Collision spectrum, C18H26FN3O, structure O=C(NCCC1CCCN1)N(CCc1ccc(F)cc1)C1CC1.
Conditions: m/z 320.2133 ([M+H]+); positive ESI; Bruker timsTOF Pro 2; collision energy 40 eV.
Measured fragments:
(81.0707, 80)
(96.0813, 58)
(98.0605, 181)
(98.0970, 48)
(103.0547, 76)
(123.0610, 352)
(141.1028, 1000)
(180.1189, 46)
